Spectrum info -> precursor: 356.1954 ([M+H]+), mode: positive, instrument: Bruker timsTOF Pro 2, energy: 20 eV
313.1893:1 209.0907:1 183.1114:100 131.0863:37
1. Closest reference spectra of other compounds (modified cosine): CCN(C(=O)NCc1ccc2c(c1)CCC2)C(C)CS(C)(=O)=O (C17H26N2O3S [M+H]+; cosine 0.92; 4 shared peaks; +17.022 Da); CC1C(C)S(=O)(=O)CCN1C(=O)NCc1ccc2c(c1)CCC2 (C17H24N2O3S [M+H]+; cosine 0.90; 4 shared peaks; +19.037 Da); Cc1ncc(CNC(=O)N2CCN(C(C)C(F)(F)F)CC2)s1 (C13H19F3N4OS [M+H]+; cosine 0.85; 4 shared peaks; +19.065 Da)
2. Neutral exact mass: 355.1871
3. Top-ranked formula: C18H24F3N3O
4. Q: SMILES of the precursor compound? O=C(NCc1ccc2c(c1)CCC2)N1CCCN(CC(F)(F)F)CC1
